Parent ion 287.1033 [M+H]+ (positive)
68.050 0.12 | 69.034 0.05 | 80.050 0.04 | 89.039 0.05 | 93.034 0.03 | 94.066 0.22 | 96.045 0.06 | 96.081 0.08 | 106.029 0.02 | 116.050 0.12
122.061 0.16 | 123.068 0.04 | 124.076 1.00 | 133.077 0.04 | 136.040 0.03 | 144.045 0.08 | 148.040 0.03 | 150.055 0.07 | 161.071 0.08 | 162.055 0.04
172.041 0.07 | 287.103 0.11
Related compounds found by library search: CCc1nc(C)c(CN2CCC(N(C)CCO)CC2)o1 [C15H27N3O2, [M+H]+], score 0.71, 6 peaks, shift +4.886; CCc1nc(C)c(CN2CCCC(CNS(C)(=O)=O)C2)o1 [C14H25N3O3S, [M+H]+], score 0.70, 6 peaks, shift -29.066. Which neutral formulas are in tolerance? C15H20ClFS (+0.7 ppm), C7H16ClFN6O3 (+1.3 ppm), C15H14N2O4 (+2.3 ppm), C12H18N2O4S (-9.5 ppm); 40 CHNOPSFCl formulas within 10 ppm. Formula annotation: C15H14N2O4. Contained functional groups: amide; benzene ring. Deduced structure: Cc1nc(C2CC2)oc1C(=O)Nc1cccc2c1OCO2. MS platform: Bruker timsTOF Pro 2. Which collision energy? 40 eV. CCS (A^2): 168.5.
